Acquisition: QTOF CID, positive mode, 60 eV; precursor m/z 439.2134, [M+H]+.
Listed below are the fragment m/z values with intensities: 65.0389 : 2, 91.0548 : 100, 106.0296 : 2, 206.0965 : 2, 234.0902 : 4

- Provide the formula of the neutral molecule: C27H26N4O2
- MS2 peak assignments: 234.0902 C16H12NO+, 91.0548 C7H7+
- Which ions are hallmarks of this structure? 91.0548 = benzyl/tropylium
- Molecular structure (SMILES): N(C(=O)c1ccncc1)C1CCN(C(=O)c2cn(Cc3ccccc3)c3ccccc23)CC1
